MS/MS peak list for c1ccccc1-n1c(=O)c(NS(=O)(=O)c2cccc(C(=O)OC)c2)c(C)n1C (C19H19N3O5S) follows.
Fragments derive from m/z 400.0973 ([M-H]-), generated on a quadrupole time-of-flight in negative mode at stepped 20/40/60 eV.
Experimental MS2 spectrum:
s (over 30%) at m/z 199.0072,135.0454.
m (5 to 30%) at m/z 385.0742,400.0988.
w (up to 5%) at m/z 120.0225,121.0295,281.0592,151.0399.
